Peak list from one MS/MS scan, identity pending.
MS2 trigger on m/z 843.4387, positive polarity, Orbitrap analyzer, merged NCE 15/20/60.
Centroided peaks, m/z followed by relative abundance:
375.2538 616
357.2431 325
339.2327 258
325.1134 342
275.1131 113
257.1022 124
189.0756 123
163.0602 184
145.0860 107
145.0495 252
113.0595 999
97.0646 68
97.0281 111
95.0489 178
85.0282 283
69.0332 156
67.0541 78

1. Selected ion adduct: [M+H]+
2. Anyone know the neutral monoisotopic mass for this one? 842.4300
3. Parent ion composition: C42H67O17+
4. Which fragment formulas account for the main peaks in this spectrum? 375.2538 C23H35O4+, 357.2431 C23H33O3+, 339.2327 C23H31O2+, 325.1134 C12H21O10+, 163.0602 C6H11O5+, 145.0495 C6H9O4+, 113.0595 C6H9O2+, 85.0282 C4H5O2+
5. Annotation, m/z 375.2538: C23H35O4+
6. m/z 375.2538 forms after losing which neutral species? C19H32O13
7. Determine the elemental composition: C42H66O17
8. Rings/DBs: 10
9. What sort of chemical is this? Steroid lactones
10. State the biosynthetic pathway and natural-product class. Terpenoids / Steroids
11. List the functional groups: lactone; alcohol; methoxy; glycoside; steroid-type tetracycle
12. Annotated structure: COC1CC(OC2CCC3(C)C(CCC4C3CCC3(C)C(C5=CC(=O)OC5)CCC43O)C2)OC(C)C1OC1OC(COC2OC(CO)C(O)C(O)C2O)C(O)C(O)C1O
13. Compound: Echujin
